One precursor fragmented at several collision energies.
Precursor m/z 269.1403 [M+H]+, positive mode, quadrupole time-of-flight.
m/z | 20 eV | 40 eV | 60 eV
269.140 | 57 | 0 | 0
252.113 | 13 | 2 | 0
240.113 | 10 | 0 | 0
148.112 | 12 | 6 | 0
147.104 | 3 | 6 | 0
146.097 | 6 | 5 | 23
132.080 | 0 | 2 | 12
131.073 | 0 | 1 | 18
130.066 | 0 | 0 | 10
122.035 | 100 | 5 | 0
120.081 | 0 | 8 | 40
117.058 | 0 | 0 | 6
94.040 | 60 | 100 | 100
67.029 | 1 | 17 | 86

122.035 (C5H4N3O+) rules the low-energy spectrum, and 94.040 (C4H4N3+) rules the high-energy one.
fragments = 252.113 C15H14N3O+; 148.112 C10H14N+; 146.097 C10H12N+; 132.080 C9H10N+; 131.073 C9H9N+; 130.066 C9H8N+; 122.035 C5H4N3O+; 120.081 C8H10N+
formula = C15H16N4O
smiles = Cc1ccc2c(c1)N(C(=O)c1nccnc1N)CCC2
